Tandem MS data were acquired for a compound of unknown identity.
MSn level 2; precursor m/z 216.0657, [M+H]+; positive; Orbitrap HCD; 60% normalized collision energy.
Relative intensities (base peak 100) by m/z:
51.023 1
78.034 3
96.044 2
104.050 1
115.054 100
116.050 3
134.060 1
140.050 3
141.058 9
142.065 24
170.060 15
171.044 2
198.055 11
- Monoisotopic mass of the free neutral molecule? 215.0582
- What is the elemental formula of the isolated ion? C12H10NO3+
- Formula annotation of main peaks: 198.055 C12H8NO2+, 170.060 C11H8NO+, 142.065 C10H8N+
- Identify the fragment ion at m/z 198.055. C12H8NO2+
- Which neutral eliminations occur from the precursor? H2O (water) to 198.055, CH2O2 (formic acid (or H2O + CO)) to 170.060
- MolecularFormula: C12H9NO3
- What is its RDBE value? 9
- Substructures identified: carboxylic acid; benzene ring; pyridine
- Propose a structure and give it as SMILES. O=C(O)c1ncccc1Oc1ccccc1
